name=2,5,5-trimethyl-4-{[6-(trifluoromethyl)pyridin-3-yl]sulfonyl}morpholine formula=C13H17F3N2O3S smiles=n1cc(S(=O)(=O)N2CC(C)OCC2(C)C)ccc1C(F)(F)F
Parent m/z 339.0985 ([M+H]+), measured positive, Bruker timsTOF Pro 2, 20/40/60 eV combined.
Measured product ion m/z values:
high [>30%]: m/z 128.108 [C7H14NO+], 146.022 [C6H3F3N+], 147.030, 339.099 [C13H18F3N2O3S+]
mid [5-30%]: m/z 96.025, 101.020, 126.016, 126.092 [C7H12NO+], 127.023, 128.031 [C6H4F2N+], 136.038, 162.041, 164.032, 209.984 [C6H3F3NO2S+], 211.999 [C6H5F3NO2S+], 267.040 [C9H10F3N2O2S+]
low [<5%]: m/z 75.004, 144.025, 175.061, 183.073
Ion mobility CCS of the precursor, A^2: 172.0
